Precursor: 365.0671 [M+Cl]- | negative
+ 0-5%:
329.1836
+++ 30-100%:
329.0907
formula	C18H13F3N2O
fragments	329.0907 C18H12F3N2O-
smiles	Cc1nc2ccccc2cc1C(=O)Nc1ccc(C(F)(F)F)cc1
instrument	Orbitrap ID-X
collision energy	20% (normalized)
